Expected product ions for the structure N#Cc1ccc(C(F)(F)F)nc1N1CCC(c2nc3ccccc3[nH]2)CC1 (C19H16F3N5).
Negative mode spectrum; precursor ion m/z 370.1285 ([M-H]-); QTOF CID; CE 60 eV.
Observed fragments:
Mz = [212.0447, 186.0291, 185.0326, 171.0928, 169.0767, 161.0332, 159.0174, 156.0690, 117.0455, 116.0254, 91.0301, 89.0145]
abundance = [10, 100, 3, 18, 4, 4, 7, 14, 3, 48, 3, 4]
ion = ["C9H5F3N3-", "C7H3F3N3-", "C8H4F3N2-", "C11H11N2-", "C11H9N2-", "C6H4F3N2-", "C6H2F3N2-", "", "C7H5N2-", "C6H2N3-", "", ""]
